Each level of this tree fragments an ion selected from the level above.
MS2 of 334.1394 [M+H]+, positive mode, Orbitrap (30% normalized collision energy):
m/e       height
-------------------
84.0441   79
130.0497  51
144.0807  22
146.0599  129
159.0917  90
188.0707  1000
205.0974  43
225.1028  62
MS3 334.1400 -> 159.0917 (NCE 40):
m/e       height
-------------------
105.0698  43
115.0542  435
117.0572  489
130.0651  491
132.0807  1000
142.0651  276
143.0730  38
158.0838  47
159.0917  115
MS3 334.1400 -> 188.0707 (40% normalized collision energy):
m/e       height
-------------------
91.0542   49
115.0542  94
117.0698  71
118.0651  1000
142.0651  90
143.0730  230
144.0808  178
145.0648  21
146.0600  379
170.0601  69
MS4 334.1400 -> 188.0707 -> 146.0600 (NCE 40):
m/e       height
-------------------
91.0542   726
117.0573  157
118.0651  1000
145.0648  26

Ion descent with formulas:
C16H20N3O5+ -(C6H9NO5)-> C10H11N2+
C16H20N3O5+ -(C5H10N2O3)-> C11H10NO2+ -(C2H2O)-> C9H8NO+
1. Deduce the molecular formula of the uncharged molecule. C16H19N3O5
2. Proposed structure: NC(CCC(=O)NC(Cc1c[nH]c2ccccc12)C(=O)O)C(=O)O
3. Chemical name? Bestim
